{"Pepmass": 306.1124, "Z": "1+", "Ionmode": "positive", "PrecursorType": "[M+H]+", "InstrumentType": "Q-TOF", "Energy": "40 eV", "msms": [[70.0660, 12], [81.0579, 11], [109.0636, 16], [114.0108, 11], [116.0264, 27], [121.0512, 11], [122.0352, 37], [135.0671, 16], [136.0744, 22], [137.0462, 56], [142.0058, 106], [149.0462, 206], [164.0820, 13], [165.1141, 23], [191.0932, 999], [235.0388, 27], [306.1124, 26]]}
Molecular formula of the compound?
C14H16ClN5O
Putative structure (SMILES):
Cn1cc(Cl)cc1C(=O)Nc1cncnc1N1CCCC1
Compound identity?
4-chloro-1-methyl-N-[4-(pyrrolidin-1-yl)pyrimidin-5-yl]-1H-pyrrole-2-carboxamide
